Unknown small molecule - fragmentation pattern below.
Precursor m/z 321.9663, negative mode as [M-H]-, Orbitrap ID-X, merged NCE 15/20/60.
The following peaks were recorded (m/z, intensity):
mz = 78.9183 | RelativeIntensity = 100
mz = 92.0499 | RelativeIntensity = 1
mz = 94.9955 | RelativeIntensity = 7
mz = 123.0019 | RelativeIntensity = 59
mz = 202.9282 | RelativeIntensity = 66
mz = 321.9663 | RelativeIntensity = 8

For [M-H]- the neutral molecule weighs 321.9663 + 1.0073 = 322.9736.
Elemental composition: C12H10BrN3OS, +2.4 ppm, RDBE 9.
Interpretation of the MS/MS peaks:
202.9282 C5H4BrN2S-, loss of C7H5NO
123.0019 C5H3N2S-, loss of C7H6BrNO
94.9955 C5H3S-, loss of C7H6BrN3O
78.9183 Br-, loss of C12H9N3OS; bromide
Everything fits 5-bromo-2-thiophenecarbaldehyde N-phenylsemicarbazone, C12H10BrN3OS, SMILES O=C(NN=Cc1ccc(Br)s1)Nc1ccccc1.
